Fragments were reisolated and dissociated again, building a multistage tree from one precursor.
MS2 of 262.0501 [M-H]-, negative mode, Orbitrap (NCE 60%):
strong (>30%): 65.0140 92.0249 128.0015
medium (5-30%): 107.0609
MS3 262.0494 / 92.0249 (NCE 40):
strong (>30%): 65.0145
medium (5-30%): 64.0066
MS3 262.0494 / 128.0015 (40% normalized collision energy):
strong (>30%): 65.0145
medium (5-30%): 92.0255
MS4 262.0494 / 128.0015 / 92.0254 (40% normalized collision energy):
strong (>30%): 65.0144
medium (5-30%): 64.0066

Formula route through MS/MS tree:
C11H9ClN5O-, minus C7H7ClN2O gives C4H2N3-
C11H9ClN5O-, minus C7H6N2O gives C4H3ClN3-, minus ClH gives C4H2N3-
Q: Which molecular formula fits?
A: C11H10ClN5O
Q: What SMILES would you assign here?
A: C(=O)(Nc1ccc(C)nc1)Nc1cncc(Cl)n1
